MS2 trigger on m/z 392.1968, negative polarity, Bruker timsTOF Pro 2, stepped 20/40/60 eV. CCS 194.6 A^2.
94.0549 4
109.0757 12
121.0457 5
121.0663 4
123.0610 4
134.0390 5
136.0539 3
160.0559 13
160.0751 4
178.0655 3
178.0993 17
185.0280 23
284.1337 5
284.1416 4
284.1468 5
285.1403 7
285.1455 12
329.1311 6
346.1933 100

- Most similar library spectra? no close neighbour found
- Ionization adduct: [M+HCOO]-
- Possible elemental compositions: C15H22FN9 (+1.1 ppm), C16H30ClF4N (-4.9 ppm), C9H24F3N9O2 (-5.5 ppm), C19H26FN3O2 (-6.6 ppm); 26 CHNOPSFCl formulas within 10 ppm
- Molecular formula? C19H26FN3O2
- Formula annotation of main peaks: 346.1933 C19H25FN3O2-; 160.0559 C10H7FN-; 109.0757 C6H9N2-
- Annotation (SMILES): CC1CC(NC(=O)N2CC(O)CC2c2cccc(F)c2)CN1C1CC1
